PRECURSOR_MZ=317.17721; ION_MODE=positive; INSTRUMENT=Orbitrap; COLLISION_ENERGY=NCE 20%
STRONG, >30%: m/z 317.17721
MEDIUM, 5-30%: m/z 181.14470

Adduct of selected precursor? [M+H]+. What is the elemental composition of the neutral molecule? C17H21FN4O. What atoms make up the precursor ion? C17H22FN4O+. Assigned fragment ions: 181.14470 C9H17N4+. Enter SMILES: O=C(Cc1ccc(F)cc1)N1CCN(c2nccn2CC)CC1.
